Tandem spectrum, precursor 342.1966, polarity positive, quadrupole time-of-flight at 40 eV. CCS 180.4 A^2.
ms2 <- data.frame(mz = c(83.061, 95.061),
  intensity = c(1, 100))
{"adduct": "[M+H]+", "candidate_formulas": "C12H28FN5O3S (-1.1 ppm), C15H27N5O2S (+2.3 ppm), C14H32ClN3O2S (-3.1 ppm), C20H27N3S (-9.5 ppm); 32 CHNOPSFCl formulas within 10 ppm", "formula": "C15H27N5O2S", "rdbe": "5", "smiles": "CN(C1CCCC1)S(=O)(=O)N1CCN(Cc2ccnn2C)CC1", "name": "N-cyclopentyl-N-methyl-4-[(1-methyl-1H-pyrazol-5-yl)methyl]piperazine-1-sulfonamide"}
